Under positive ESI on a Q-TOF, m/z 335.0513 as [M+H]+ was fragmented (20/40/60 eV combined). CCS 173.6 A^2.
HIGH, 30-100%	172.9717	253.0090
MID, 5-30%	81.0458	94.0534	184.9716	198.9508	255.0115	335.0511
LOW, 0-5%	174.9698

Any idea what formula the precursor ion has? C14H16BrN4O+. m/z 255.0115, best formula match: C10H12BrN2O+. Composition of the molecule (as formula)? C14H15BrN4O. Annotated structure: O=C(CC1CC1)N(Cc1ncc[nH]1)c1cncc(Br)c1. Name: N-(5-bromopyridin-3-yl)-2-cyclopropyl-N-[(1H-imidazol-2-yl)methyl]acetamide.
